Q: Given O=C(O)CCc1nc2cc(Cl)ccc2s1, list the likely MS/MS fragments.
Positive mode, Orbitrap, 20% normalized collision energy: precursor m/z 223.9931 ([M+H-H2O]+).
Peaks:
tall [>30%]	223.993
medium [5-30%]	62.018 / 181.982 / 195.998
short [<5%]	155.975
